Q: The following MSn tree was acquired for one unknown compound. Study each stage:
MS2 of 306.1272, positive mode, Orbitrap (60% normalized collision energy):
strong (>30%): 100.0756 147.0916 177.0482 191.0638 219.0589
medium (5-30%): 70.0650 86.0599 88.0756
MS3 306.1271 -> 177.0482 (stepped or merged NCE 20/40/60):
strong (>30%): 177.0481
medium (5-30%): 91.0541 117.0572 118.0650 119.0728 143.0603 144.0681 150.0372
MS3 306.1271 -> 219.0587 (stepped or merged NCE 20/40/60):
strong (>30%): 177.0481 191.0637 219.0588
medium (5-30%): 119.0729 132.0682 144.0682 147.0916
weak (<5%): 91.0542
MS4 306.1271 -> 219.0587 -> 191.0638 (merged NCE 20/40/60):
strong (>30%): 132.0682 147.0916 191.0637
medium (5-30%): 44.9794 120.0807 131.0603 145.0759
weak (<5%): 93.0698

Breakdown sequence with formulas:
C15H20N3O2S+ -(C6H11NO2)-> C9H9N2S+
C15H20N3O2S+ -(C4H9NO)-> C11H11N2OS+ -(CO)-> C10H11N2S+
What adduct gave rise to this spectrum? [M+H]+
Which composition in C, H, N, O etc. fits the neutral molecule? C15H19N3O2S
SMILES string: c12nc(SCC(=O)N3CCOCC3)[nH]c1ccc(C)c2C
